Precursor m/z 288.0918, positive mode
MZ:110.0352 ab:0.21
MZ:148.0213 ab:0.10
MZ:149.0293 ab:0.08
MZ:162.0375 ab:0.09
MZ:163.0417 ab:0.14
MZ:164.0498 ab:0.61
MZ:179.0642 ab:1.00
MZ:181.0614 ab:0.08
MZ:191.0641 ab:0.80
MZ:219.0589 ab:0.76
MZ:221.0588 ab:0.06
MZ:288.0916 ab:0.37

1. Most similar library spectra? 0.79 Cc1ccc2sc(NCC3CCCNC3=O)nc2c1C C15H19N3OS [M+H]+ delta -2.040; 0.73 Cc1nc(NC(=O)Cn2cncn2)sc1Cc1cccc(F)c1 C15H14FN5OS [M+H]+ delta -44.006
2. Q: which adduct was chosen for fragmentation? [M+H]+
3. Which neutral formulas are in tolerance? C13H13N5OS (+1.5 ppm), C11H18N3O2PS (-4.2 ppm), C12H18ClN3OS (-4.8 ppm), C10H19F2NO2S2 (+7.0 ppm); 35 CHNOPSFCl formulas within 10 ppm
4. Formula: C13H13N5OS
5. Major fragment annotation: 219.0589 C11H11N2OS+, 191.0641 C10H11N2S+, 179.0642 C9H11N2S+
6. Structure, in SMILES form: Cc1cc(C)c2nc(NC(=O)Cn3cncn3)sc2c1
7. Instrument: Bruker timsTOF Pro 2
8. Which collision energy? 20/40/60 eV combined
9. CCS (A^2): 170.9
